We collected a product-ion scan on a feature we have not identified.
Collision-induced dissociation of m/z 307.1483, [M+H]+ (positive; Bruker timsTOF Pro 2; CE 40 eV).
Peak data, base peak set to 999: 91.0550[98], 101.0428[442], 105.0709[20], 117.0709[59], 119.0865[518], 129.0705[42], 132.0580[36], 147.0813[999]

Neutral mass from [M+H]+: 307.1483 - 1.0073 = 306.1410 Da.
Accurate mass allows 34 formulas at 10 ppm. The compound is C16H22N2O2S (+2.7 ppm, 7 rings plus double bonds).
Annotated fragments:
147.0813 C10H11O+, loss of C6H12N2OS
132.0580 C9H8O+, loss of C7H15N2OS
129.0705 C10H9+, loss of C6H14N2O2S
119.0865 C9H11+, loss of C7H12N2O2S
117.0709 C9H9+, loss of C7H14N2O2S
101.0428 C5H9S+, loss of C11H14N2O2
91.0550 C7H7+, loss of C9H16N2O2S; benzyl/tropylium
Assigned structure Cc1cccc2c1OCCC2NC(=O)NCC1CCCS1; molecular formula C16H22N2O2S.
